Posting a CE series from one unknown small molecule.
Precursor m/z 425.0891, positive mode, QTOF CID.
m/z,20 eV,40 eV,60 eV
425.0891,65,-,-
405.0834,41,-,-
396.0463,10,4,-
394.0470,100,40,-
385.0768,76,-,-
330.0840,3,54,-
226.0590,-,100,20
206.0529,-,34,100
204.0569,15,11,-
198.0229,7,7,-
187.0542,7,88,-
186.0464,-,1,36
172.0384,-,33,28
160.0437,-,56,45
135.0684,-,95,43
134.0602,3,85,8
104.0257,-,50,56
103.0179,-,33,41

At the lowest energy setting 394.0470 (C17H11F3N3O3S+) is the base peak; at the highest, 206.0529 (C10H6F2N3+) is.
1. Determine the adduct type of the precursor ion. [M+H]+
2. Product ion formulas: 405.0834 C18H15F2N4O3S+; 394.0470 C17H11F3N3O3S+; 385.0768 C18H14FN4O3S+; 226.0590 C10H7F3N3+; 206.0529 C10H6F2N3+; 186.0464 C10H5FN3+; 134.0602 C8H8NO+; 103.0179 C7H3O+
3. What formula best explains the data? C18H15F3N4O3S
4. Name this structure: N-methyl-4-{[1-phenyl-5-(trifluoromethyl)-1H-pyrazol-4-yl]sulfamoyl}benzamide
5. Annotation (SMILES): CNC(=O)c1ccc(S(=O)(=O)Nc2cnn(-c3ccccc3)c2C(F)(F)F)cc1
